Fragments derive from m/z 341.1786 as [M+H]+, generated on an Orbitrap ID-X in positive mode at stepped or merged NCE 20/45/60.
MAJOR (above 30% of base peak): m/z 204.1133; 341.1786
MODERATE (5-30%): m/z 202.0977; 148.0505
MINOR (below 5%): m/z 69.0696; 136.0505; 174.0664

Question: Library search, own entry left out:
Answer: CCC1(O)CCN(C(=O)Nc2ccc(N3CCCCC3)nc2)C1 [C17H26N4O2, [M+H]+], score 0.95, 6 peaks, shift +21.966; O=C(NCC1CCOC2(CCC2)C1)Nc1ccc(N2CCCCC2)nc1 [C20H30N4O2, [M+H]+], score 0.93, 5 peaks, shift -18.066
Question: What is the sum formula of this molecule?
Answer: C16H22F2N4O2
Question: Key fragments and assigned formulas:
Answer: 204.1133 C11H14N3O+; 202.0977 C11H12N3O+; 148.0505 C7H6N3O+
Question: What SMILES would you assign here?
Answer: O=C(Nc1ccc(N2CCCCC2)nc1)N1CCOCC(F)(F)C1
